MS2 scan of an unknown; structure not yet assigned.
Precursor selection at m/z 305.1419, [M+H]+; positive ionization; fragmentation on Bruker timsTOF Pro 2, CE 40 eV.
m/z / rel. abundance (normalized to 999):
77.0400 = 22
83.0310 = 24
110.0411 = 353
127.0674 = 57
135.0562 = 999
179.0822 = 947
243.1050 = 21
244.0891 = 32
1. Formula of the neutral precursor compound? C15H17FN4O2
2. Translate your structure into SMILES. CC1Cc2c(C(=O)NCc3ccc(F)cn3)n[nH]c2C(C)O1
